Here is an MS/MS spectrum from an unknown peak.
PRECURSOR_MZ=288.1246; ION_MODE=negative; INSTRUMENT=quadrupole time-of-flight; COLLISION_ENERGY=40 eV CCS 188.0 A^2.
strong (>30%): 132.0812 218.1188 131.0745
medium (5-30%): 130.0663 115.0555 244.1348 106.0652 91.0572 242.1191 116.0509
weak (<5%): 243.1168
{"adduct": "[M-H]-", "neutral_losses": "CO2 (carbon dioxide) to 244.1348", "formula": "C16H19NO4", "groups": "carboxylic acid, amide, benzene ring", "smiles": "O=C(Nc1ccc(C2CC2C(=O)O)cc1)C1CCCOC1", "name": "rac-(1R,2R)-2-[4-(oxane-3-amido)phenyl]cyclopropane-1-carboxylic acid"}
